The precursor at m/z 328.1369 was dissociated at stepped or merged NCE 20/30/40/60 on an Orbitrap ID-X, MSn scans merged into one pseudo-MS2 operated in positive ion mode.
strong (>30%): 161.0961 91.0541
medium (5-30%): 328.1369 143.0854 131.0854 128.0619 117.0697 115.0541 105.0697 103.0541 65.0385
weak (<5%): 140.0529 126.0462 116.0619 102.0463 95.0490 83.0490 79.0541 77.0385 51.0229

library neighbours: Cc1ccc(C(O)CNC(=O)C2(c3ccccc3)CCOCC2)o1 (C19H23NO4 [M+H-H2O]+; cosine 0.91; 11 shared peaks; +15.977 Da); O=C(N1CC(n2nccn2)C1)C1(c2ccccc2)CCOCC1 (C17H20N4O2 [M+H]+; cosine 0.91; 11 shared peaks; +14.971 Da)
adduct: [M+H-H2O]+
formula: C19H23NO3S
diagnostic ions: 77.0385 = phenyl
rdbe: 9
smiles: CC(O)(CNC(=O)C1(c2ccccc2)CCOCC1)c1cccs1
